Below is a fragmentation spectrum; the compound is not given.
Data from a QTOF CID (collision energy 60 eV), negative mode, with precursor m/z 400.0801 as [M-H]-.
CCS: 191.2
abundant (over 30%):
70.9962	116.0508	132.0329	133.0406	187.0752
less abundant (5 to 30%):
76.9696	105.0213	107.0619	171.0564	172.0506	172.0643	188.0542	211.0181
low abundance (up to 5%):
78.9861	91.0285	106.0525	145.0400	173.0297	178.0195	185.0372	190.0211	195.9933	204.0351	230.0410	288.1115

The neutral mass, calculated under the [M-H]- assumption, is 400.0801 + 1.0073 = 401.0874 Da.
Against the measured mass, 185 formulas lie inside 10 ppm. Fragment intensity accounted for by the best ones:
C14H22F2NO6PS +0.1 ppm, 99%
C16H20FN3O4S2 -1.4 ppm, 100%
C19H19N3O3S2 +1.5 ppm, 100%
C14H14F3N7O2S -2.0 ppm, 100%
Candidate C19H19N3O3S2 preferred (+1.5 ppm, RDBE 12); candidates such as C16H20FN3O4S2 achieve the same coverage only with more heteroatom kinds.
Diagnostic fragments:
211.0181 C8H7N2O3S-, loss of C11H11NS
188.0542 C11H10NS-, loss of C8H8N2O3S
133.0406 C7H5N2O-, loss of C12H13NO2S2
132.0329 C7H4N2O-, loss of C12H14NO2S2
107.0619 C6H7N2-, loss of C13H11NO3S2
76.9696 CHO2S-, loss of C18H17N3OS
The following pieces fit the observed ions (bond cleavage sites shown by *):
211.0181 *C(=O)Nc1cccc(NS(C)(=O)=O)c1
188.0542 *c1sc(Cc2ccccc2)nc1C
133.0406 *Nc1cccc(NC(*)=O)c1
132.0329 *Nc1cccc(NC(*)=O)c1
Note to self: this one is Cc1nc(Cc2ccccc2)sc1C(=O)Nc1cccc(NS(C)(=O)=O)c1, C19H19N3O3S2.
Isomers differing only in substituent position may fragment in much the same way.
